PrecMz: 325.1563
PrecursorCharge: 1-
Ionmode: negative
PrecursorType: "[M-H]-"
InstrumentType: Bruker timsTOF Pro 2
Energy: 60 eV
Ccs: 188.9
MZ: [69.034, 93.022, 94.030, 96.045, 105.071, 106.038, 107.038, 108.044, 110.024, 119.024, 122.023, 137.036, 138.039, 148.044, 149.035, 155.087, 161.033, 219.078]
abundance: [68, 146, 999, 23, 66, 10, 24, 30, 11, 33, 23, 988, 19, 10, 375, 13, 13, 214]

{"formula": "C19H22N2O3", "smiles": "Cc1cccc(CC2(O)CCN(C(=O)c3cc[nH]c(=O)c3)CC2)c1", "name": "4-{4-hydroxy-4-[(3-methylphenyl)methyl]piperidine-1-carbonyl}-1,2-dihydropyridin-2-one"}
